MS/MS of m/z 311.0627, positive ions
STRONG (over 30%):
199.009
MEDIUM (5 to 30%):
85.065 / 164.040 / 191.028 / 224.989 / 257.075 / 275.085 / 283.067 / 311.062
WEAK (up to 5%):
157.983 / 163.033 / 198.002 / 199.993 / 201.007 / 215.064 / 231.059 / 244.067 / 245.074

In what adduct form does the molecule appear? [M+H]+. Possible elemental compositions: C14H15ClN2O2S (+3.7 ppm), C9H16Cl2N6S (+6.5 ppm), C8H15Cl2F3N4O (-6.7 ppm), C9H15ClF4N2OS (+7.9 ppm), C15H10N4O2S (+9.6 ppm); 83 CHNOPSFCl formulas within 10 ppm. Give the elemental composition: C14H15ClN2O2S. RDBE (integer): 8. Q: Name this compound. N-(5-chloro-2-methyl-1,3-benzothiazol-6-yl)-2-methyloxolane-2-carboxamide. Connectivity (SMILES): Cc1nc2cc(Cl)c(NC(=O)C3(C)CCCO3)cc2s1. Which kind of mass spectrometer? Bruker timsTOF Pro 2. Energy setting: 40 eV. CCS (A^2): 239.7.
